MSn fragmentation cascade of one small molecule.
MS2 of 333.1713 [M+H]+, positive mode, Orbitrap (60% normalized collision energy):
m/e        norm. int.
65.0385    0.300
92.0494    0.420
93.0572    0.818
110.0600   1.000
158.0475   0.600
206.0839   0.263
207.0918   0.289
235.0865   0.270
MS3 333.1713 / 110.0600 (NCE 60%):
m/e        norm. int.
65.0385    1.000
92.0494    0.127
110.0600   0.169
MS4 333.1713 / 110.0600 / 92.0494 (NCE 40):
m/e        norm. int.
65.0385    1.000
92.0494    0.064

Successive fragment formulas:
C20H21N4O+, minus C14H13N3 gives C6H8NO+, minus H2O gives C6H6N+
So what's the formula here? C20H20N4O. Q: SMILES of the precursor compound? CCCCc1nnc(-c2cc3ccccc3n2Cc2ccccn2)o1.
